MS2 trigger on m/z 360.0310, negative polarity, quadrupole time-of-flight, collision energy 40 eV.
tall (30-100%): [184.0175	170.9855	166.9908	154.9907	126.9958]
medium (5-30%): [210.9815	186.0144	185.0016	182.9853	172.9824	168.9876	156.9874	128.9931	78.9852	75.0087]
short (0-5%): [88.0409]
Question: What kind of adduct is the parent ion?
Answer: [M-H]-
Question: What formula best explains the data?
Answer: C14H16ClNO6S
Question: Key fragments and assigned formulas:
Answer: 170.9855 C7H4ClO3-; 154.9907 C7H4ClO2-; 126.9958 C6H4ClO-
Question: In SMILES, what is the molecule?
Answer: CN(C(=O)COC(=O)c1ccc(Cl)cc1O)C1CCS(=O)(=O)C1
